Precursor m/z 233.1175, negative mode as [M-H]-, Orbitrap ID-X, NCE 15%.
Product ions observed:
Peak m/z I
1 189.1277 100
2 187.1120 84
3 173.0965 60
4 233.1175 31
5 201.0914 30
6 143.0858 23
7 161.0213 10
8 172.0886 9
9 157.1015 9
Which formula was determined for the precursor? C14H17O3-. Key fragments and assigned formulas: 201.0914 C13H13O2-; 189.1277 C13H17O-; 187.1120 C13H15O-; 173.0965 C12H13O-; 143.0858 C11H11-. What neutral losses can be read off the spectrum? CO2 (carbon dioxide) to 189.1277, CH2O2 (formic acid (or H2O + CO)) to 187.1120. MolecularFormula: C14H18O3. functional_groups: carboxylic acid; benzene ring. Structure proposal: Cc1ccc(C2(C(=O)O)CCOCC2)cc1C. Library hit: 4-(3,4-dimethylphenyl)oxane-4-carboxylic acid.
